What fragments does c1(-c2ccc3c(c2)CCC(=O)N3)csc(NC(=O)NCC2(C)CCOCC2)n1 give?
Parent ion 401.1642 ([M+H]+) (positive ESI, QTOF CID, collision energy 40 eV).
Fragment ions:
95.086	3%
113.097	7%
130.124	5%
187.088	3%
204.052	5%
230.039	3%
246.070	100%
248.066	6%
272.050	94%
274.046	6%
